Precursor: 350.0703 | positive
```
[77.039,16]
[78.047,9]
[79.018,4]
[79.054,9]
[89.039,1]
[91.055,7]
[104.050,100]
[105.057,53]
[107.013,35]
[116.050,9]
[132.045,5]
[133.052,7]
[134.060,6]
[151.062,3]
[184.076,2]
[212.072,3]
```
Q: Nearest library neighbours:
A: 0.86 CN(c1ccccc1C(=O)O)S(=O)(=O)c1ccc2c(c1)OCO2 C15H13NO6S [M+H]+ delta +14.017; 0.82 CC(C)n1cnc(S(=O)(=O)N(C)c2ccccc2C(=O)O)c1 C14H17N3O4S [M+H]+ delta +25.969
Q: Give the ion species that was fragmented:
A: [M+H]+
Q: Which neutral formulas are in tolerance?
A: C16H13ClFN3O3 (+0.2 ppm), C18H17Cl2NO2 (-1.7 ppm), C16H15NO6S (+2.9 ppm); 100 CHNOPSFCl formulas within 10 ppm
Q: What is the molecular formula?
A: C16H15NO6S
Q: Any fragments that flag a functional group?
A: 77.039 = phenyl
Q: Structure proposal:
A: CN(c1ccccc1C(=O)O)S(=O)(=O)c1cccc2c1OCCO2
Q: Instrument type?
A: Bruker timsTOF Pro 2
Q: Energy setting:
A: 60 eV
Q: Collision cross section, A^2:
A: 166.8
